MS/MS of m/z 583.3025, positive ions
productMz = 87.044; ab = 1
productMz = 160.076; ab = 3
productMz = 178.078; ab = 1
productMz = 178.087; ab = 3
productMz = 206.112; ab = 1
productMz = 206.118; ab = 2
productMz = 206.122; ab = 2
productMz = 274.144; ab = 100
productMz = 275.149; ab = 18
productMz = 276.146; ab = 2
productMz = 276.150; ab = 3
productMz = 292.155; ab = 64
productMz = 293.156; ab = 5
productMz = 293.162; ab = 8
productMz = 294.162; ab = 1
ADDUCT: [2M+H]+
FORMULA: C16H21NO4
RDBE: 7
GROUPS: carboxylic acid, amide, benzene ring
SMILES: O=C(O)CCCOc1ccc(NC(=O)C2CCCC2)cc1
NAME: 4-(4-cyclopentaneamidophenoxy)butanoic acid
INSTRUMENT: Bruker timsTOF Pro 2
COLLISION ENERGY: 40 eV
CCS: 242.6
